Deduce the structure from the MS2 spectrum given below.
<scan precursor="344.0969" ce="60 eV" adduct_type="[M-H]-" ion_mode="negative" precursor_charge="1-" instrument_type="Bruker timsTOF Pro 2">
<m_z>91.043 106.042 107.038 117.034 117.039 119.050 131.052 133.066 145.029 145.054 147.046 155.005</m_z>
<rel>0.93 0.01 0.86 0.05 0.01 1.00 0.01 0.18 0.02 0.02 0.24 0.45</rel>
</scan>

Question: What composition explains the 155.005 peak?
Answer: C6H5NO2S-
Question: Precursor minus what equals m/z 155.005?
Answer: C12H13O2
Question: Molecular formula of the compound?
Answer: C18H19NO4S
Question: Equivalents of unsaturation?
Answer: 10
Question: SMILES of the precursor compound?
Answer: CCS(=O)(=O)c1ccc(NC(=O)C2COc3ccccc3C2)cc1
